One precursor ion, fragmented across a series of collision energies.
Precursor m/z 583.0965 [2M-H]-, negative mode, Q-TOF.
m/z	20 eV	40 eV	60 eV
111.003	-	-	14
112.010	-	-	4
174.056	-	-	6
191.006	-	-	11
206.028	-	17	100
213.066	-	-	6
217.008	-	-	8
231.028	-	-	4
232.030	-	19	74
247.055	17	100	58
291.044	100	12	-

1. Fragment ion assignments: 291.044 C13H11N2O4S-, 247.055 C12H11N2O2S-, 111.003 C4H3N2S-
2. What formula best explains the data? C13H12N2O4S
3. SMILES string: COc1cccc(C(=O)NCc2nc(C(=O)O)cs2)c1
